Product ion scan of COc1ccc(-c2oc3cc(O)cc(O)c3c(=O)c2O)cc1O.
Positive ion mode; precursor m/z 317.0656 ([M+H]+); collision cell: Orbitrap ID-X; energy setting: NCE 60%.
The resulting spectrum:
92.025, 21 "C6H4O+"; 93.033, 18 "C6H5O+"; 121.028, 11 "C7H5O2+"; 126.031, 7; 153.018, 100 "C7H5O4+"; 200.047, 6; 201.055, 9; 203.034, 11;
217.050, 18; 218.058, 9; 228.042, 20; 229.050, 25; 245.045, 23; 246.053, 16; 257.045, 9 "C14H9O5+"; 273.040, 15 "C14H9O6+";
274.048, 17 "C14H10O6+"; 285.041, 12 "C15H9O6+"; 302.043, 20 "C15H10O7+"
